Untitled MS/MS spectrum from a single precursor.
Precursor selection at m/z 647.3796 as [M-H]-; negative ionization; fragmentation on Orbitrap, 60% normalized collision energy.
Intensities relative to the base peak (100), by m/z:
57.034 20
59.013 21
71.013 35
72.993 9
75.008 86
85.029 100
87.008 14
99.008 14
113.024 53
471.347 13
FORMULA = C36H56O10
CLASS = Lipids and lipid-like molecules > Prenol lipids > Terpene glycosides
GROUPS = carboxylic acid; alcohol; glycoside
SMILES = CC1(C)CCC2(C(=O)O)CCC3(C)C(=CCC4C5(C)CCC(OC6OC(C(=O)O)C(O)C(O)C6O)C(C)(CO)C5CCC43C)C2C1
MAIN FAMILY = Araliaceae
